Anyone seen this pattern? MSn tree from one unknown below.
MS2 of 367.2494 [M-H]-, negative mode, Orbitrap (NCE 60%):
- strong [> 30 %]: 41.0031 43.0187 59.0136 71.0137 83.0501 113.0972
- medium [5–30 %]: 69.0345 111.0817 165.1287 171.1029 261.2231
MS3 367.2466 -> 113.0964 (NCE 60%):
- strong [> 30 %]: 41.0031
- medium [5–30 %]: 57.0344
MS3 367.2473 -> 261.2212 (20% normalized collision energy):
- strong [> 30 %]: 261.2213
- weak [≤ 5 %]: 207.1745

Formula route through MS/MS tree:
C21H35O5- -(C14H22O4)-> C7H13O-
C21H35O5- -(C3H6O4)-> C18H29O-
- Best-fit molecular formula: C21H36O5
- Name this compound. Carboprost
- Connectivity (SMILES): CCCCCC(C)(O)C=CC1C(O)CC(O)C1CC=CCCCC(=O)O
